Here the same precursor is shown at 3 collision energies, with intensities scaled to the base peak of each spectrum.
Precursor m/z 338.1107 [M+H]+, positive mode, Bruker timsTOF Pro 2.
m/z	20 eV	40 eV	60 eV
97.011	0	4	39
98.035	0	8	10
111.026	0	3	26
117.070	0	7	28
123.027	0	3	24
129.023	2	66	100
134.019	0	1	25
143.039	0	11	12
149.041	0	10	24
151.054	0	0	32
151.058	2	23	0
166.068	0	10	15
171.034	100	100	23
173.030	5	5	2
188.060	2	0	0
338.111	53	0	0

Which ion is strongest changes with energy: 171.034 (C5H7N4OS+) at the low end, 129.023 (C3H5N4S+) at the high end.
Fragmentation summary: 171.034 C5H7N4OS+; 166.068 C9H12NS+; 151.058 C9H11S+; 149.041 C9H9S+; 143.039 C4H7N4S+; 134.019 C8H6S+; 129.023 C3H5N4S+; 123.027 C7H7S+
What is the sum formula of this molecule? C14H19N5OS2
Give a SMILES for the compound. CCC1c2ccsc2CCN1C(=O)CSc1nnc(N)n1C
